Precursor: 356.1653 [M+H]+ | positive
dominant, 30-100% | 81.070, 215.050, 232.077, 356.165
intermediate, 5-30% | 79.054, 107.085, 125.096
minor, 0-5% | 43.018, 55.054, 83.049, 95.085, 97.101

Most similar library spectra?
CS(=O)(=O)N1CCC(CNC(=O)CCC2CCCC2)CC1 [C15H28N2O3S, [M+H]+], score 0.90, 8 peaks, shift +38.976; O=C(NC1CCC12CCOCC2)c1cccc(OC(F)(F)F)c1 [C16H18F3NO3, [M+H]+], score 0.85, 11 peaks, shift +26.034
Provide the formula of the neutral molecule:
C21H22FNO3
Neutral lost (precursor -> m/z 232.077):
C8H12O
Putative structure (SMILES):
O=C(NC1CCC12CCOCC2)c1cccc(Oc2ccc(F)cc2)c1
MS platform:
Orbitrap ID-X
Energy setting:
20% (normalized)
